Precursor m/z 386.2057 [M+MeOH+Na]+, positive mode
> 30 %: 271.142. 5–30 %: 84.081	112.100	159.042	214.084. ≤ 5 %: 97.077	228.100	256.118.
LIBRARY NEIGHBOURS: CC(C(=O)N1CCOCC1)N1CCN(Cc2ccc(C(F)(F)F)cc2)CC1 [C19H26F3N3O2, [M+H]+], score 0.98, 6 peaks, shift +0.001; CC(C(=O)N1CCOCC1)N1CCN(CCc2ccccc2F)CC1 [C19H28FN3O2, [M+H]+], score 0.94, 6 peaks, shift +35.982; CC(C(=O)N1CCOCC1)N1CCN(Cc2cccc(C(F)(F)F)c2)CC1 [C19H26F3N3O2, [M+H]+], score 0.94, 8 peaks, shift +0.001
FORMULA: C18H25N3O3
FRAGMENTS: 271.142 C14H20N2NaO2+; 214.084 C11H13NNaO2+; 84.081 C5H10N+
DIAGNOSTIC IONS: 84.081 = tetrahydropyridinium (piperidine type)
NAME: (2R,5S)-5-[1-(6-ethylpyridine-2-carbonyl)piperidin-4-yl]oxolane-2-carboxamide
SMILES: CCc1cccc(C(=O)N2CCC(C3CCC(C(N)=O)O3)CC2)n1
INSTRUMENT: Bruker timsTOF Pro 2
COLLISION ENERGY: 40 eV
CCS: 190.6
